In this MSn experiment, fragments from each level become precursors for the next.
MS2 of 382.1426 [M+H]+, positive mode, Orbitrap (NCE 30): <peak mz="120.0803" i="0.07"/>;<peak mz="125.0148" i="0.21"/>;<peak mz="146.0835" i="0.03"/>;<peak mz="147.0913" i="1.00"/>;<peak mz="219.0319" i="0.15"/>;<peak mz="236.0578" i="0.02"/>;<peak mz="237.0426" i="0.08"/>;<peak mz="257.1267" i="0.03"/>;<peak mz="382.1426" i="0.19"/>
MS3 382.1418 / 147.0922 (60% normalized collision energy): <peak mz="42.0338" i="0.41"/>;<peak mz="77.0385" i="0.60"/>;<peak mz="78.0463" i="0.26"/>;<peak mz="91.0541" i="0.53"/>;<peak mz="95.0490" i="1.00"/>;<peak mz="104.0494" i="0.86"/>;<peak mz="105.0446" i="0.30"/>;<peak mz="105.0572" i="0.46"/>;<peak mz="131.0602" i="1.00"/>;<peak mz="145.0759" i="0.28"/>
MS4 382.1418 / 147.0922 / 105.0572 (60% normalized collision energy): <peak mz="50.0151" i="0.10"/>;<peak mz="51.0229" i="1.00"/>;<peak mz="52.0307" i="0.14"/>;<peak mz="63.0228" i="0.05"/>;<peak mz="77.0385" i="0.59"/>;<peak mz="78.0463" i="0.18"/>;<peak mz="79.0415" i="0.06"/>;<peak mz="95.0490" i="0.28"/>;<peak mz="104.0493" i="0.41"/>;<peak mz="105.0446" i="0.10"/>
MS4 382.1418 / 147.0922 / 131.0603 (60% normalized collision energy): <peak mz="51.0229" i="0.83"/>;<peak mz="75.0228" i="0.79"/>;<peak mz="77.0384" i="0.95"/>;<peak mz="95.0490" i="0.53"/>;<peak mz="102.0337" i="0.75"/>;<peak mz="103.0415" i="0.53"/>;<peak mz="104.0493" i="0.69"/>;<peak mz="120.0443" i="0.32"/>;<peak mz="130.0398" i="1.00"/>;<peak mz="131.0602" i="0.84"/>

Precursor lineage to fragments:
C20H21ClN5O+, minus C11H10ClN3O gives C9H11N2+, minus C2H4N gives C7H7N+
C20H21ClN5O+, minus C11H10ClN3O gives C9H11N2+, minus CH4 gives C8H7N2+
formula	C20H20ClN5O
name	1-(4-chlorobenzyl)-N'-[4-(dimethylamino)benzylidene]-1H-pyrazole-3-carbohydrazide
smiles	CN(C)c1ccc(C=NNC(=O)c2ccn(Cc3ccc(Cl)cc3)n2)cc1
